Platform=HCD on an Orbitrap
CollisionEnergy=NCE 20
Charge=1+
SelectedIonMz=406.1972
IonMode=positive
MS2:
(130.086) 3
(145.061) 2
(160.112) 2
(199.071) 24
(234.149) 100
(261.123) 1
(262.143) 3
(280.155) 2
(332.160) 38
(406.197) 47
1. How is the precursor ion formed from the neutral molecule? [M+H]+
2. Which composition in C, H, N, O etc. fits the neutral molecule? C20H27N3O6
3. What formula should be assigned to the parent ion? C20H28N3O6+
4. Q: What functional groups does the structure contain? carboxylic acid, ester, amide, imide, secondary amine, urea, benzene ring
5. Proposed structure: CCOC(=O)C(CCc1ccccc1)NC(C)C(=O)N1C(=O)N(C)CC1C(=O)O
6. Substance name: imidapril
